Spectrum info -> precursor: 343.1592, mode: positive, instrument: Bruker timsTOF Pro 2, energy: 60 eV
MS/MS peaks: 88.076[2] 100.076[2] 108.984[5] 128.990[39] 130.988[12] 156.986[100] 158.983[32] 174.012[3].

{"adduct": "[M+H]+", "neutral_mass": "342.1510", "fragments": "156.986 C7H3ClFO+, 128.990 C6H3ClF+, 108.984 C6H2Cl+", "diagnostic_ions": "100.076 = methylene-morpholinium", "formula": "C17H24ClFN2O2", "groups": "amide; tertiary amine; benzene ring; morpholine; aryl fluoride; aryl chloride", "smiles": "CC(C)CC(CNC(=O)c1cc(Cl)ccc1F)N1CCOCC1", "name": "5-chloro-2-fluoro-N-[4-methyl-2-(morpholin-4-yl)pentyl]benzamide"}
